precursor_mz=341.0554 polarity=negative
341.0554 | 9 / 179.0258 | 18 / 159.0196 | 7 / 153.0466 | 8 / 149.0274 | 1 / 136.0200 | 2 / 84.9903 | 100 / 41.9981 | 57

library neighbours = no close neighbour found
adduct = [M-H]-
formula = C15H10F4N2O3
smiles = NC(=O)c1cc(NC(=O)c2ccccc2OC(F)(F)F)ccc1F
instrument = Orbitrap ID-X
collision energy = NCE 30%
